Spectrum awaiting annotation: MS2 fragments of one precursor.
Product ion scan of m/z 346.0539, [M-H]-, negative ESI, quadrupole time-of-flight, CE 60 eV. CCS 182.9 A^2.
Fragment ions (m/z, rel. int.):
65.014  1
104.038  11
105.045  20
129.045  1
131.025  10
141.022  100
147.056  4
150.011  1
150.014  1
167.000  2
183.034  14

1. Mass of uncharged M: 347.0608
2. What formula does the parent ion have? C15H13ClN5OS-
3. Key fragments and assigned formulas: 183.034 C8H8ClN2O-, 141.022 C6H6ClN2-, 131.025 C7H3N2O-, 105.045 C6H5N2-, 104.038 C6H4N2-
4. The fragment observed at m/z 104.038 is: C6H4N2-
5. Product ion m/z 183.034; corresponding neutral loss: C7H5N3S
6. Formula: C15H14ClN5OS
7. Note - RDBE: 11
8. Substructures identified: amide, aniline nitrogen, benzene ring, thiophene, aryl chloride
9. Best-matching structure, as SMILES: CC(=O)Nc1ccc(Cl)c(NCc2nc(-c3cccs3)n[nH]2)c1
10. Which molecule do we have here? N-[4-chloro-3-({[3-(thiophen-2-yl)-1H-1,2,4-triazol-5-yl]methyl}amino)phenyl]acetamide
